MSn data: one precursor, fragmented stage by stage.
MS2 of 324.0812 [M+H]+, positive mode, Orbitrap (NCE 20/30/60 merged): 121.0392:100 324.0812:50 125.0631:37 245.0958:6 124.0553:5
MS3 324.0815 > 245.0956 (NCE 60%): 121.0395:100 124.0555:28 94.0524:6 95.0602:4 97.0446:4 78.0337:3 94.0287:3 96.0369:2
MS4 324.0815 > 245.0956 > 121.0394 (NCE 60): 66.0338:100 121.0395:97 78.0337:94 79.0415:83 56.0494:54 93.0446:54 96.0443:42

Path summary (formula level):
C14H15FN3O3S+ -(CH3O2S)-> C13H12FN3O+ -(C7H7FN)-> C6H5N2O+
Which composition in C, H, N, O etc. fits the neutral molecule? C14H14FN3O3S
Deduced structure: CS(=O)(=O)N(CC(=O)Nc1cccnc1)c1cccc(F)c1
